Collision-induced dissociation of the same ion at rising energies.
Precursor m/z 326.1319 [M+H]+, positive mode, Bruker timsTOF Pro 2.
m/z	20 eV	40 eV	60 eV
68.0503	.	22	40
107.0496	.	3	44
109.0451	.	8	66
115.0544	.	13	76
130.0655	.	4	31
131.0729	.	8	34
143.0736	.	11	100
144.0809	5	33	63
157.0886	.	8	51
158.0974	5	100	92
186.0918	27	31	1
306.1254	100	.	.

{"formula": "C15H17F2N3O3", "smiles": "Cc1noc(C)c1CNC(=O)NCc1cccc(OC(F)F)c1"}
